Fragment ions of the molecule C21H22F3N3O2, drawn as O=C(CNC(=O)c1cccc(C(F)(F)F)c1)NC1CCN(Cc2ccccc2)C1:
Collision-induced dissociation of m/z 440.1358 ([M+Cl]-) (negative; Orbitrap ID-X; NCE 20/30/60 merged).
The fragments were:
medium, 5 to 30% | 440.1354 / 258.1236 / 230.1289 [C13H16N3O-] / 228.0268 / 202.0473 / 184.0372 [C9H5F3N-] / 182.0413 / 162.0352 / 145.0262 / 41.9980 [CNO-]
large, over 30% | 404.1591 [C21H21F3N3O2-]
